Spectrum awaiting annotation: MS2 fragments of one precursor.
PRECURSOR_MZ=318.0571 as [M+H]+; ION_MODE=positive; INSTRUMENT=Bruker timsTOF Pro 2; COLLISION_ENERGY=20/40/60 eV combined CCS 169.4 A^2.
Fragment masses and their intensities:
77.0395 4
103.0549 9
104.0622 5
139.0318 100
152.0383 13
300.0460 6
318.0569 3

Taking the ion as [M+H]+, the neutral mass is 318.0571 - 1.0073 = 317.0498 Da.
71 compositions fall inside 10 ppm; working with C13H16ClNO4S (+3.0 ppm; RDBE 6).
Reading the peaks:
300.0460 C13H15ClNO3S+, loss of water (H2O)
152.0383 C4H10NO3S+, loss of C9H7ClO
139.0318 C8H8Cl+, loss of C5H9NO4S
104.0622 C8H8+, loss of C5H9ClNO4S
103.0549 C8H7+, loss of C5H10ClNO4S
77.0395 C6H5+, loss of C7H12ClNO4S; phenyl
Structural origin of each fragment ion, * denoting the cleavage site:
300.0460 *C1CS(=O)(=O)CC1NC(=O)Cc1ccc(C)cc1Cl
152.0383 *NC1CS(=O)(=O)CC1O
139.0318 *Cc1ccc(C)cc1Cl
104.0622 *Cc1ccc(C)cc1*
The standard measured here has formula C13H16ClNO4S and structure Cc1ccc(CC(=O)NC2CS(=O)(=O)CC2O)c(Cl)c1.
